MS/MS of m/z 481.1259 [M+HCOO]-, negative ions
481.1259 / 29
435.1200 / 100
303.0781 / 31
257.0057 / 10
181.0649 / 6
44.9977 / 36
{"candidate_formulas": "C17H26Cl2N4O5 (-0.8 ppm), C16H17F5N6O3 (-1.2 ppm), C22H25ClO7 (-2.7 ppm); 137 CHNOPSFCl formulas within 5 ppm", "formula": "C22H25ClO7", "fragments": "435.1200 C22H24ClO7-; 303.0781 C17H16ClO3-; 181.0649 C13H9O-", "groups": "alcohol; benzene ring; aryl chloride", "name": "Ertugliflozin", "smiles": "CCOc1ccc(Cc2cc(C34OCC(CO)(O3)C(O)C(O)C4O)ccc2Cl)cc1", "instrument": "Orbitrap ID-X", "collision_energy": "merged NCE 15/20/60"}
